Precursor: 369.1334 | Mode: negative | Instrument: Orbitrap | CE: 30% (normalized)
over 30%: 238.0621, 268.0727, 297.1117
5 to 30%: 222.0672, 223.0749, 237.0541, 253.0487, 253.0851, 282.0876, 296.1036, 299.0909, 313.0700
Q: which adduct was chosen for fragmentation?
[M-H]-
Annotate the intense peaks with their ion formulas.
299.0909 C17H15O5-, 297.1117 C18H17O4-, 296.1036 C18H16O4-, 268.0727 C16H12O4-, 253.0851 C16H13O3-
Formula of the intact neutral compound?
C21H22O6
Functional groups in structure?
carboxylic acid; methoxy; benzene ring
Which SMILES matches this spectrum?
CCOc1cc2c(C(=O)O)cc3ccc(OC)c(OCC)c3c2cc1OC
